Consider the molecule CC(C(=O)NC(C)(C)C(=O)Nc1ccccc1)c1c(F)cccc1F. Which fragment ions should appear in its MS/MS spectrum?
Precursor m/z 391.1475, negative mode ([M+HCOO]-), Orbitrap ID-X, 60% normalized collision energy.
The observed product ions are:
164.052 100 C9H7FNO-
92.050 74 C6H6N-
163.044 18 C9H6FNO-
149.028 17 C8H4FNO-
177.103 12 C10H13N2O-
160.077 11 C10H10NO-
44.998 4
162.037 4
141.052 4 C8H7F2-
